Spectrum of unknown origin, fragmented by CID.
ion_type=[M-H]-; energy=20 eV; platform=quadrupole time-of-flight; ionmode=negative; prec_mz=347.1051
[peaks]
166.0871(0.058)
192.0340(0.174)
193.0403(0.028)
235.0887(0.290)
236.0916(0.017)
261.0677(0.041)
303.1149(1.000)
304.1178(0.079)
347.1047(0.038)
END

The [M-H]- assignment implies a neutral mass of 347.1051 + 1.0073 = 348.1124 Da.
98 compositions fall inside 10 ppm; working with C17H17FN2O5 (+0.7 ppm; RDBE 10).
What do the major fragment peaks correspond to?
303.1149 C16H16FN2O3-, loss of carbon dioxide (CO2)
261.0677 C13H10FN2O3-, loss of C4H6O2
235.0887 C12H12FN2O2-, loss of C5H4O3
192.0340 C9H5FN2O2-, loss of C8H11O3
166.0871 C9H12NO2-, loss of C8H4FNO3
Name: 5-({[(4-fluorophenyl)carbamoyl]methyl}(propan-2-yl)carbamoyl)furan-2-carboxylic acid; Formula: C17H17FN2O5; SMILES: CC(C)N(CC(=O)Nc1ccc(F)cc1)C(=O)c1ccc(C(=O)O)o1
